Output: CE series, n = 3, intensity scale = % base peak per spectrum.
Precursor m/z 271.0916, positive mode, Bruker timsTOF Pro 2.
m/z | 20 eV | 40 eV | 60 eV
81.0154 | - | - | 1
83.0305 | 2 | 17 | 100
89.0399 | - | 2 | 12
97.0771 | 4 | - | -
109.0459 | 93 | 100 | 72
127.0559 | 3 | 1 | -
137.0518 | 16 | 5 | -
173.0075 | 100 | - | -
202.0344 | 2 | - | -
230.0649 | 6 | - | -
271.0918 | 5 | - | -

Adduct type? [M+H]+. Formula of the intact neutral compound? C12H15FN2O2S. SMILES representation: CCN(CCC#N)S(=O)(=O)c1ccc(C)c(F)c1.
